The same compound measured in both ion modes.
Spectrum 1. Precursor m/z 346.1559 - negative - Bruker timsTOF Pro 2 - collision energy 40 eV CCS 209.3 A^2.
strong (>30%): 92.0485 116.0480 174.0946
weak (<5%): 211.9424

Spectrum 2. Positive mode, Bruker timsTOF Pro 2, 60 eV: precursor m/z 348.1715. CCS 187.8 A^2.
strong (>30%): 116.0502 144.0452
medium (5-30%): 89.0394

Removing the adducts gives 347.1632 from 346.1559 as [M-H]-, 347.1642 from 348.1715 as [M+H]+.
formula	C21H21N3O2
smiles	O=C(Nc1ccccc1)C1CCCN(C(=O)c2cc3ccccn3c2)C1
